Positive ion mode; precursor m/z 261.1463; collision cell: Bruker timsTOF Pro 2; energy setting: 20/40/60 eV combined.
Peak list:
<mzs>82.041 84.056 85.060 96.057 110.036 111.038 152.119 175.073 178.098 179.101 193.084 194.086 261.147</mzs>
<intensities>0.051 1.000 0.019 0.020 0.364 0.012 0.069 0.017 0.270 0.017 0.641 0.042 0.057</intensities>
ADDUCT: [M+H]+
FORMULA: C12H16N6O
SMILES: C1CC1C(C)n1nccc1NC(=O)Nc1cc[nH]n1
NAME: 3-[1-(1-cyclopropylethyl)-1H-pyrazol-5-yl]-1-(1H-pyrazol-3-yl)urea
